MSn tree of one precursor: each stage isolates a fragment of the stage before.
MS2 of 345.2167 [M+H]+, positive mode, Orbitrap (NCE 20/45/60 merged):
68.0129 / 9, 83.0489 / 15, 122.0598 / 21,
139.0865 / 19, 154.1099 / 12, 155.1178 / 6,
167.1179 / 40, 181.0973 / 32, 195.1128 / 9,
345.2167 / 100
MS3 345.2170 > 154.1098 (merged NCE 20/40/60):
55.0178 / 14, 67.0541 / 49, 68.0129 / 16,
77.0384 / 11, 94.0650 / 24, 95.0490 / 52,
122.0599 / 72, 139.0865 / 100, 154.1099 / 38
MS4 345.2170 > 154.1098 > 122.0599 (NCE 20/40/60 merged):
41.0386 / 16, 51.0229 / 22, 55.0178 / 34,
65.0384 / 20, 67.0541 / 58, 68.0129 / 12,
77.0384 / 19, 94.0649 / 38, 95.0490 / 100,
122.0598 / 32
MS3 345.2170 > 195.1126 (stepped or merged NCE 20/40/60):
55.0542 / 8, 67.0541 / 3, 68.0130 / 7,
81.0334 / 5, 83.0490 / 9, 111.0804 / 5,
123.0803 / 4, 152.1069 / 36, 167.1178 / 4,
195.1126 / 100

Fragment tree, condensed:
C20H29N2O3+ -(C12H15O2)-> C8H14N2O+ -(CH6N)-> C7H8NO+
C20H29N2O3+ -(C10H14O)-> C10H15N2O2+
{"formula": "C20H28N2O3", "smiles": "Cc1ccc(C(C)C)c(OCC(=O)NN=C2CC(=O)CC(C)(C)C2)c1", "name": "N'-[(1Z)-3,3-dimethyl-5-oxocyclohexylidene]-2-[5-methyl-2-(propan-2-yl)phenoxy]acetohydrazide"}
